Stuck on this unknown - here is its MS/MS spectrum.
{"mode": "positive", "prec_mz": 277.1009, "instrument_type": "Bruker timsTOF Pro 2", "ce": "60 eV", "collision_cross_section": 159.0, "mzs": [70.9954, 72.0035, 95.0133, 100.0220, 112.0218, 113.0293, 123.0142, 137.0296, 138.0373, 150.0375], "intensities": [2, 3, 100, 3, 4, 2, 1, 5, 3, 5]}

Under [M+H]+, neutral M equals 277.1009 - 1.0073 = 276.0936 Da.
Tolerance 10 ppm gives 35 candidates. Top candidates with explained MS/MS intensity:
C6H18ClFN6OS +0.3 ppm, 93%
C14H16N2O2S +1.4 ppm, 100%
C11H17FN2O3S -2.8 ppm, 100%
Equal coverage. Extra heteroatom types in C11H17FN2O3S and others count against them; C14H16N2O2S stands (+1.4 ppm, RDBE 8).
Main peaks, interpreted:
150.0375 C8H8NS+, loss of C6H9NO2
138.0373 C7H8NS+, loss of C7H9NO2
137.0296 C7H7NS+, loss of C7H10NO2
112.0218 C5H6NS+, loss of C9H11NO2
95.0133 C5H3O2+, loss of C9H14N2S
Structure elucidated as Cc1csc(C2CCCCN2C(=O)c2ccco2)n1; its formula is C14H16N2O2S.
